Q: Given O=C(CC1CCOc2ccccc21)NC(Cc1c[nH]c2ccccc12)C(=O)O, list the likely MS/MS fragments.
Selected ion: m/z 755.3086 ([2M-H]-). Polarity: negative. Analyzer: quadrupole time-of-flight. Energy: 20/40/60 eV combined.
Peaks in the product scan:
377.1508   999 C22H21N2O4-
203.0818   160 C11H11N2O2-
248.0913   67 C13H14NO4-
333.1603   31 C21H21N2O2-
Collision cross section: 262.5
